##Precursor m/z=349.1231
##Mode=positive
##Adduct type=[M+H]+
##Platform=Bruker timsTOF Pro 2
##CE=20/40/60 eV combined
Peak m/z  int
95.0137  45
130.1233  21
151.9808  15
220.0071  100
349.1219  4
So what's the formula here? C17H20N2O4S. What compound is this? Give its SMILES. CCN(CC1CCOC1)C(=O)c1ccsc1NC(=O)c1ccco1. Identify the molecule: N-(3-{ethyl[(oxolan-3-yl)methyl]carbamoyl}thiophen-2-yl)furan-2-carboxamide.
